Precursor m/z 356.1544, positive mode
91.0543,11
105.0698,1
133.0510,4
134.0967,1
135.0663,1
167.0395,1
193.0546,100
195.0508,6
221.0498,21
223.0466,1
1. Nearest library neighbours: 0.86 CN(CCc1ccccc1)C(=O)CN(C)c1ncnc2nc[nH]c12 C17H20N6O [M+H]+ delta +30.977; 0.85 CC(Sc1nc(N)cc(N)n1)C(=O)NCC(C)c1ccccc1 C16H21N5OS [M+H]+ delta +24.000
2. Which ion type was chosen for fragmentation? [M+H]+
3. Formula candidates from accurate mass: C18H27ClNO2P (+0.9 ppm), C18H21N5OS (+1.2 ppm), C12H23F2N5O3S (-5.2 ppm); 57 CHNOPSFCl formulas within 10 ppm
4. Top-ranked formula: C18H21N5OS
5. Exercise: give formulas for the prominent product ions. 221.0498 C9H9N4OS+, 193.0546 C8H9N4S+, 133.0510 C6H5N4+, 91.0543 C7H7+
6. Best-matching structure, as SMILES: CCN(Cc1ccccc1)C(=O)C(C)Sc1ncnc2c1cnn2C
7. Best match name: N-benzyl-N-ethyl-2-({1-methyl-1H-pyrazolo[3,4-d]pyrimidin-4-yl}sulfanyl)propanamide
8. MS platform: Bruker timsTOF Pro 2
9. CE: 40 eV
10. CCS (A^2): 184.2
